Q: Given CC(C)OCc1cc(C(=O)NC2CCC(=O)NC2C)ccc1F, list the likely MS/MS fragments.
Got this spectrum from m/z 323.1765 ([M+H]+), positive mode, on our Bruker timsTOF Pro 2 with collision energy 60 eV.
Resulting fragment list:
large (> 30 %): 109.0454 [C7H6F+] / 107.0299 [C7H4F+] / 83.0302 / 137.0405 [C8H6FO+]
small (≤ 5 %): 153.0357 [C8H6FO2+] / 104.0503 / 89.0396 / 81.0147
Collision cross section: 186.6
